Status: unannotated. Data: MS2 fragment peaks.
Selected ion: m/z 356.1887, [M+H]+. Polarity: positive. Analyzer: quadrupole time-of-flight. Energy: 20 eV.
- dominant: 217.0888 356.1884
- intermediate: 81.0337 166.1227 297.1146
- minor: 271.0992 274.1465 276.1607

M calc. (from [M+H]+): 356.1887 - 1.0073 = 355.1814 Da
Entry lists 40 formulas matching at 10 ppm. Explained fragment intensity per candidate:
C18H29NO4S -0.9 ppm, 100%
C19H22FN5O +1.6 ppm, 100%
C22H21N5 +4.9 ppm, 100%
C18H26FNO5 +5.4 ppm, 100%
C14H25N7O2S +6.7 ppm, 99%
Equal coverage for C19H22FN5O and C22H21N5 in the MS/MS; the formula we report is C19H22FN5O (+1.6 ppm, RDBE 11).
Working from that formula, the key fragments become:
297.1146 C16H14FN4O+, loss of C3H9N
217.0888 C11H10FN4+, loss of C8H13NO
166.1227 C10H16NO+, loss of C9H7FN4
81.0337 C5H5O+, loss of C14H18FN5
Identified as CC(C)N(CCNc1ccnc(-c2ccc(F)cn2)n1)Cc1ccco1 (molecular formula C19H22FN5O).
